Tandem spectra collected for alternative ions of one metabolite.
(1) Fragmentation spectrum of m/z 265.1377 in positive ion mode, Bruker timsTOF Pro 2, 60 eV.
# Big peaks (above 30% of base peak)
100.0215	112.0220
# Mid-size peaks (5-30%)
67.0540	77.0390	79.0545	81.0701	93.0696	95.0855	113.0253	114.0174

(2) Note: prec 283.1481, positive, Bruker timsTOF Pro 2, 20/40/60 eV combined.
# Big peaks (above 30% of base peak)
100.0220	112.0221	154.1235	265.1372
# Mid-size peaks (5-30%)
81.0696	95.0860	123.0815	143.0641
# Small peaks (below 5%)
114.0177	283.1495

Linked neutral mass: 282.1410 from 265.1377 as [M+H-H2O]+, 282.1408 from 283.1481 as [M+H]+
{"formula": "C14H22N2O2S", "fragments": "from the [M+H]+ precursor, 265.1372 C14H21N2OS+, 154.1235 C9H16NO+, 112.0221 C5H6NS+, 100.0220 C4H6NS+, 95.0860 C7H11+", "smiles": "CN(CCc1nccs1)C(=O)CC1(O)CCCCC1", "name": "2-(1-hydroxycyclohexyl)-N-methyl-N-[2-(1,3-thiazol-2-yl)ethyl]acetamide"}
